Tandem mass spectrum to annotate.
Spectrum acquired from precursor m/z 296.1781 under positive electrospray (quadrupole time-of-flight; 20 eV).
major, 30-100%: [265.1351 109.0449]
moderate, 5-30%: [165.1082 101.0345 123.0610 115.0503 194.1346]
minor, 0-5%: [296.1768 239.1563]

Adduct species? [M+H]+. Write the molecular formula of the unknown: C15H22FN3O2. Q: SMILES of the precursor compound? CNC(=O)NC(=O)CNC(Cc1ccc(F)cc1)C(C)C. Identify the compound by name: 1-(2-{[1-(4-fluorophenyl)-3-methylbutan-2-yl]amino}acetyl)-3-methylurea.
